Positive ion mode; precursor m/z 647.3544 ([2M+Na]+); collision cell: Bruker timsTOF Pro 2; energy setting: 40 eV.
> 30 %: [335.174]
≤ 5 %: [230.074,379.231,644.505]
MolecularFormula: C19H24N2O2
Which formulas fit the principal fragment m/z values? 335.174 C19H24N2NaO2+
